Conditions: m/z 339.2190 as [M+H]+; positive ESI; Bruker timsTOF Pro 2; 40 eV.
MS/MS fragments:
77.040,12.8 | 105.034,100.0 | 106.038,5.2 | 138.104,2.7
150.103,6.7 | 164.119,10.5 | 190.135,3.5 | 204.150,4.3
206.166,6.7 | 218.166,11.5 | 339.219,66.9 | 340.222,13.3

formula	C20H26N4O
smiles	CC(C)c1nccc(N2CCCC(CNC(=O)c3ccccc3)C2)n1
